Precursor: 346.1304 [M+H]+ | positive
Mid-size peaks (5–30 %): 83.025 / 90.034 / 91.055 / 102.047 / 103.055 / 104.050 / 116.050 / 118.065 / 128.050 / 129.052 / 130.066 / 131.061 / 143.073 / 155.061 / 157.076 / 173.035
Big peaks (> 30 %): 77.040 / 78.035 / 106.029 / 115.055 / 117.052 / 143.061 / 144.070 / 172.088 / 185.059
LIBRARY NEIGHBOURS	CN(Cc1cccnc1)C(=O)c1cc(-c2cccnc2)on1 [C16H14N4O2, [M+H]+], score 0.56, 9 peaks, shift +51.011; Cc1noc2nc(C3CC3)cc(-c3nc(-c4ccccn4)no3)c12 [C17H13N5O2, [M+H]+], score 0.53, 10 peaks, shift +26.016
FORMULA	C19H15N5O2
SMILES	CN(C(=O)c1cc(-c2cccnc2)on1)c1cc(-c2ccccc2)[nH]n1
INSTRUMENT	Bruker timsTOF Pro 2
COLLISION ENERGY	60 eV
CCS	188.2
